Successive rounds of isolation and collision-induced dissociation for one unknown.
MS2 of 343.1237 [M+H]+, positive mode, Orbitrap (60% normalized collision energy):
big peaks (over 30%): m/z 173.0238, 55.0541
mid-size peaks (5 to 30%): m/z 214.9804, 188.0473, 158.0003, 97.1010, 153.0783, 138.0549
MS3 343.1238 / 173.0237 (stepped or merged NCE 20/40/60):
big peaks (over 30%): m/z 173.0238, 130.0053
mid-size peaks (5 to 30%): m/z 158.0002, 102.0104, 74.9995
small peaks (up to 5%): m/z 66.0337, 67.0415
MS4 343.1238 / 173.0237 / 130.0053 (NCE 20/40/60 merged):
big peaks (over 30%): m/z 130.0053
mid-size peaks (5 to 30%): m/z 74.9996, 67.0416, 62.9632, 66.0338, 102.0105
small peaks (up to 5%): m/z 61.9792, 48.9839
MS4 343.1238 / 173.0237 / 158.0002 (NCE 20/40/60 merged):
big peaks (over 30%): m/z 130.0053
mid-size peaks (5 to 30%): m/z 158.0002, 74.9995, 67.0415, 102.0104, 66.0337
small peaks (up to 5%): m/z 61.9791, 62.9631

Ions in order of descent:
C16H24ClN2O2S+, minus C9H16NS gives C7H8ClNO2+, minus C2H3O gives C5H5ClNO+
C16H24ClN2O2S+, minus C9H16NS gives C7H8ClNO2+, minus CH3 gives C6H5ClNO2+
{"formula": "C16H23ClN2O2S", "smiles": "COc1cc(NC(=S)NC2CCCCCC2)c(OC)cc1Cl"}
